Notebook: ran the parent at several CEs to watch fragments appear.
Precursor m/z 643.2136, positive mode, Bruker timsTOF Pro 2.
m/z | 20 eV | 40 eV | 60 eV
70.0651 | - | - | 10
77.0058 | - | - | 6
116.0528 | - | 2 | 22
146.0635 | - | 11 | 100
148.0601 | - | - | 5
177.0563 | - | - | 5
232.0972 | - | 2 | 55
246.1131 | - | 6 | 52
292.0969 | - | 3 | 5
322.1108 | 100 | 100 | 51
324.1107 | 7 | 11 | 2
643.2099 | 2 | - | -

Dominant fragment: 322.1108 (C16H20NO4S+) at low energy, 146.0635 (C6H12NOS+) at high energy.
1. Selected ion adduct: [2M+H]+
2. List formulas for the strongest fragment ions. 322.1108 C16H20NO4S+; 246.1131 C14H16NO3+; 232.0972 C13H14NO3+; 146.0635 C6H12NOS+; 116.0528 C5H10NS+
3. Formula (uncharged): C16H19NO4S
4. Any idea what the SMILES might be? Cc1cc(=O)oc2cc(OCCN3CCS(=O)CC3)ccc12
